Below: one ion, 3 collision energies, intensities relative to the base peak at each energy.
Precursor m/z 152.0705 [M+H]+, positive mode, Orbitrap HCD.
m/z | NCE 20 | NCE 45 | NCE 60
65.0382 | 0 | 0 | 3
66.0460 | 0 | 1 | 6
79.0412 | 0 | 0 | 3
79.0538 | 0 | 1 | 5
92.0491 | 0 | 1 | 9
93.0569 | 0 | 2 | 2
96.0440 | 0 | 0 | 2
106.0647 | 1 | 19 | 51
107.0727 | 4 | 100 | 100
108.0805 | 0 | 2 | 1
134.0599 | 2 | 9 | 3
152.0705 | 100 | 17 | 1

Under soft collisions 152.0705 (C8H10NO2+) leads; under hard collisions 107.0727 (C7H9N+) leads.
{"fragments": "107.0727 C7H9N+; 106.0647 C7H8N+", "formula": "C8H9NO2", "smiles": "Cc1ncccc1CC(=O)O"}
